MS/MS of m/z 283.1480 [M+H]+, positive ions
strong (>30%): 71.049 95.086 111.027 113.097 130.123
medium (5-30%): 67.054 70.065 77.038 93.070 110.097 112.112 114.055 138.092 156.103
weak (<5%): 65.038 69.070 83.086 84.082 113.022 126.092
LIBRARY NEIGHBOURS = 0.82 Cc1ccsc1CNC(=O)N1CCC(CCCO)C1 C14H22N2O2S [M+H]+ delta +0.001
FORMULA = C14H22N2O2S
SMILES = c1ccc(CCNC(=O)N2CCCC2CCCO)s1
NAME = 2-(3-hydroxypropyl)-N-[2-(thiophen-2-yl)ethyl]pyrrolidine-1-carboxamide
INSTRUMENT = Bruker timsTOF Pro 2
COLLISION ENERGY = 40 eV
CCS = 163.9
